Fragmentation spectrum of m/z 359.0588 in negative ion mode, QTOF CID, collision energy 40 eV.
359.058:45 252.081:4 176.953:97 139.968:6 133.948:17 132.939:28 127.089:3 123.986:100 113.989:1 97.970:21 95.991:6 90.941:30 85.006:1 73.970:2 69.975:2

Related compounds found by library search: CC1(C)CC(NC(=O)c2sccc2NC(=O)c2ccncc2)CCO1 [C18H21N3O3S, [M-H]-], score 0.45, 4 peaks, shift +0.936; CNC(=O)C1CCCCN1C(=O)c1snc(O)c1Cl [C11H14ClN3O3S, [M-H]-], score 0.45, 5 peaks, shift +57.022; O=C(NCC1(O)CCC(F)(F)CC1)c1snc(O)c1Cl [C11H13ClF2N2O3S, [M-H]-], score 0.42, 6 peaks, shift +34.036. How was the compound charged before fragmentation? [M-H]-. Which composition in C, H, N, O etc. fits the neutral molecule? C13H17ClN4O4S. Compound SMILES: CC(=O)N1CCN(C(=O)CCNC(=O)c2snc(O)c2Cl)CC1. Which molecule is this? N-[3-(4-acetylpiperazin-1-yl)-3-oxopropyl]-4-chloro-3-hydroxy-1,2-thiazole-5-carboxamide.
